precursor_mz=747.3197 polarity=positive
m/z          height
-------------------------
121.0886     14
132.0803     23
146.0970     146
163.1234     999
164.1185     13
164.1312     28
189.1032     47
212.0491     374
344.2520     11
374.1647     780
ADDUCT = [2M+H]+
NEUTRAL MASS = 373.1572
FORMULA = C18H23N5O2S
PRECURSOR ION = C36H47N10O4S2+
FRAGMENTS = 374.1647 C18H24N5O2S+, 212.0491 C8H10N3O2S+, 189.1032 C11H13N2O+, 163.1234 C10H15N2+, 146.0970 C10H12N+
SMILES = CN1CCN(C(=O)Nc2nnc(C3CCOCC3)s2)Cc2ccccc21
INSTRUMENT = Bruker timsTOF Pro 2
COLLISION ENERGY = stepped 20/40/60 eV
CCS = 270.7
